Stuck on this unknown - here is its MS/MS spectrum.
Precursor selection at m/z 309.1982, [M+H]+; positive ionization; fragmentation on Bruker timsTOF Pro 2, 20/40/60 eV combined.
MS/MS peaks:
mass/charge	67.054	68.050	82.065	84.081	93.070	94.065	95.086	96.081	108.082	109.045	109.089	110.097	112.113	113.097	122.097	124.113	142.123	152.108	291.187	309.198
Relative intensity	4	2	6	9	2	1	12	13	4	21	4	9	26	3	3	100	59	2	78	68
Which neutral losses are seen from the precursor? H2O (water) to 291.187
Proposed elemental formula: C17H25FN2O2
Suggested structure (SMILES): O=C(CN1CCCC1C(C)(C)O)N(C)Cc1ccccc1F
